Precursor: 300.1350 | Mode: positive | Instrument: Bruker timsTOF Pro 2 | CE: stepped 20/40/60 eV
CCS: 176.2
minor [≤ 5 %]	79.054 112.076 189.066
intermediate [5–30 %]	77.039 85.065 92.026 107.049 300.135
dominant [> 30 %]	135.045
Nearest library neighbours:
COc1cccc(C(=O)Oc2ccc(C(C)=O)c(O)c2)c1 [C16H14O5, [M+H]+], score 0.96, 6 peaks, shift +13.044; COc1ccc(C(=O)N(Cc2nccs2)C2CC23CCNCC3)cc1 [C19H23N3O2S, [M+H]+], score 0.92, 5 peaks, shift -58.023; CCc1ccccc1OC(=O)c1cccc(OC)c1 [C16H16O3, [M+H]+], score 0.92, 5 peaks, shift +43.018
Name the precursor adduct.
[M+H]+
If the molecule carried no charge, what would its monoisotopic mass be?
299.1270
Candidate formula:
C16H17N3O3
Annotate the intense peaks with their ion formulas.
107.049 C7H7O+; 92.026 C4H2N3+; 85.065 C5H9O+; 77.039 C6H5+
Structurally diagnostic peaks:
77.039 = phenyl
Proposed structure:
COc1ccc(-c2nc(C#N)c(NCC3CCCO3)o2)cc1
What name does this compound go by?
2-(4-methoxyphenyl)-5-{[(oxolan-2-yl)methyl]amino}-1,3-oxazole-4-carbonitrile
